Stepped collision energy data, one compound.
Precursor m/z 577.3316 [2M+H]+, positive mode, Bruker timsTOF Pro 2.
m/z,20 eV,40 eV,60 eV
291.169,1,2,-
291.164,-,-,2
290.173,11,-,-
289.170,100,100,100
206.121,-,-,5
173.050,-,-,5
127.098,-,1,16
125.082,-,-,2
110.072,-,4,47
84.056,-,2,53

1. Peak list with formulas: 127.098 C5H11N4+, 110.072 C5H8N3+, 84.056 C3H6N3+
2. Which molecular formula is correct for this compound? C12H24N4O2S
3. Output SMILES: CC(NS(=O)(=O)CC(C)C(C)(C)C)c1nncn1C
